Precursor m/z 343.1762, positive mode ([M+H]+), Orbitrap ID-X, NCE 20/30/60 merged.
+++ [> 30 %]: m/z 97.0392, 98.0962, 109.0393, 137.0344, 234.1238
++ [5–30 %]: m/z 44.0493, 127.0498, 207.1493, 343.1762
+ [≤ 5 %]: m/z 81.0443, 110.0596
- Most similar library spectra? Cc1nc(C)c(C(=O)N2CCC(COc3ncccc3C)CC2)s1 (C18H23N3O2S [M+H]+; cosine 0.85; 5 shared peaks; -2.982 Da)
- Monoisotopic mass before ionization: 342.1692
- Anyone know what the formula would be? C18H22N4O3
- Annotated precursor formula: C18H23N4O3+
- Main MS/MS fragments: 234.1238 C12H16N3O2+, 207.1493 C12H19N2O+, 137.0344 C6H5N2O2+, 109.0393 C5H5N2O+, 98.0962 C6H12N+, 97.0392 C4H5N2O+, 44.0493 C2H6N+
- What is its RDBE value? 10
- Write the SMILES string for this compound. Cc1cccc(OCC2CCCN(C(=O)Cn3ncccc3=O)C2)n1
